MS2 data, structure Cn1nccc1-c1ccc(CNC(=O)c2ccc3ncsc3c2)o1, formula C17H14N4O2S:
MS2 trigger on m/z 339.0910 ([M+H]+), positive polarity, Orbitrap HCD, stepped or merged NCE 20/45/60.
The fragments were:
161.0709 = 100 (C9H9N2O+),
339.0912 = 75 (C17H15N4O2S+),
162.0007 = 27 (C8H4NOS+),
147.0551 = 7 (C8H7N2O+),
133.0758 = 6 (C8H9N2+),
106.0650 = 5,
149.0709 = 5 (C8H9N2O+),
79.0540 = 4,
134.0599 = 3,
179.0274 = 3 (C8H7N2OS+),
118.0523 = 3 (C7H6N2+),
104.0493 = 3,
92.0493 = 2
